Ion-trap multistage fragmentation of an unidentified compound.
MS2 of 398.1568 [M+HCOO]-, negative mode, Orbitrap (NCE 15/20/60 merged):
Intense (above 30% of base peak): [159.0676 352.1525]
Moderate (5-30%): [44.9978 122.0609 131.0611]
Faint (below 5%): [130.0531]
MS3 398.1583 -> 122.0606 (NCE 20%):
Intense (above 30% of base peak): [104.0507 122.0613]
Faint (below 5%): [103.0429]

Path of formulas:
C18H20N7O4- -(C11H12N6O3)-> C7H8NO-
Formula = C17H19N7O2
Smiles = O=C(Cc1ccc(-n2cnnn2)cc1)Nc1cnn(CC2CCCO2)c1
